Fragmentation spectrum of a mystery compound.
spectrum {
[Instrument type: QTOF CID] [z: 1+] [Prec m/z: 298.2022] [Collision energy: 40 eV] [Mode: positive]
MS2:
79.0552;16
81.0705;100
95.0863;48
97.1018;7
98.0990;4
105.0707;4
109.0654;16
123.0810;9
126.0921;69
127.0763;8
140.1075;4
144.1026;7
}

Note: [M+H]+ assumed; M = 298.2022 - 1.0073 = 297.1949 Da.
My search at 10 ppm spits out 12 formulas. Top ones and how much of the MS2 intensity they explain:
C17H23N5 -1.4 ppm, 61%
C16H27NO4 +3.1 ppm, 99%
C14H24FN5O -5.3 ppm, 96%
Fragment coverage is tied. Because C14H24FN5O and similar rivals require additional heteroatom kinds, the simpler C16H27NO4 is chosen (+3.1 ppm; RDBE 4).
Main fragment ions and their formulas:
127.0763 C7H11O2+, loss of C9H17NO2
126.0921 C7H12NO+, loss of C9H16O3
123.0810 C8H11O+, loss of C8H17NO3
109.0654 C7H9O+, loss of C9H19NO3
95.0863 C7H11+, loss of C9H17NO4
81.0705 C6H9+, loss of C10H19NO4
79.0552 C6H7+, loss of C10H21NO4
Substructures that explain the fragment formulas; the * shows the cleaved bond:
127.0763 *C1CCC(C(=O)O)CC1
123.0810 *C(=O)CC1CCCC(*)C1
109.0654 *C(=O)C1CCC(*)CC1
95.0863 *CC1CCCC(*)C1
Taken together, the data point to COC1CCCC(CC(=O)NC2CCC(C(=O)O)CC2)C1 (C16H27NO4).
